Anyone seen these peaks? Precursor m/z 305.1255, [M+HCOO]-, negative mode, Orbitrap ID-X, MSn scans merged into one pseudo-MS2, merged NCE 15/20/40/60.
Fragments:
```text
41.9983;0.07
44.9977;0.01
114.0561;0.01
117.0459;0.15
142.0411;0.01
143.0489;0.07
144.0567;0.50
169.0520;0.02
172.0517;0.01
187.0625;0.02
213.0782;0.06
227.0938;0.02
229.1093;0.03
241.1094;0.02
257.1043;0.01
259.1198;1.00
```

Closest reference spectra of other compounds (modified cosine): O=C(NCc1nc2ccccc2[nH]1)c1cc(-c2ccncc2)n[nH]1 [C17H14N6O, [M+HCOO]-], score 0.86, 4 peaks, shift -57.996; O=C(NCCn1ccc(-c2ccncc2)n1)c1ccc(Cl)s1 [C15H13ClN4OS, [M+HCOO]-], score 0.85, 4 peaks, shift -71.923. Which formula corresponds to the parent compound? C13H16N4O2. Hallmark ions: 41.9983 = cyanate. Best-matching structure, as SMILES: n1cnc(N)c2ccc(C(=O)NC(CC)CO)cc12.
